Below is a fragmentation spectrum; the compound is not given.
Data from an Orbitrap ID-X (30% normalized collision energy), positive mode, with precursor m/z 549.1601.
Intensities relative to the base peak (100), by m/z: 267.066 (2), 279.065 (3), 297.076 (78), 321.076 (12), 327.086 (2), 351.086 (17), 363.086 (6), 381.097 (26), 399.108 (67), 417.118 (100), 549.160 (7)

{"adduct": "[M+H]+", "neutral_losses": "C5H8O4 (an anhydropentose) to 417.118", "formula": "C26H28O13", "class": "Phenylpropanoids and polyketides > Isoflavonoids", "smiles": "O=c1c(-c2ccc(O)cc2)coc2c(C3OC(COC4OCC(O)C(O)C4O)C(O)C(O)C3O)c(O)ccc12", "name": "Puerarin 6''-O-xyloside"}
